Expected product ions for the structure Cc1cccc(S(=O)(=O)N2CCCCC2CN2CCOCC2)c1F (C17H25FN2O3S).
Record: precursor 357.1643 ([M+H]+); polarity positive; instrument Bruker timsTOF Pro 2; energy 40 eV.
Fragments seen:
Large (over 30%): 100.076 [C5H10NO+], 109.046 [C7H6F+], 173.008 [C7H6FO2S+], 216.050 [C9H11FNO2S+], 270.097 [C13H17FNO2S+], 357.166 [C17H26FN2O3S+]. Medium (5 to 30%): 84.081 [C5H10N+], 96.082 [C6H10N+], 125.041, 126.092 [C7H12NO+], 202.034 [C8H9FNO2S+]. Small (up to 5%): 81.071 [C6H9+].
Collision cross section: 174.5
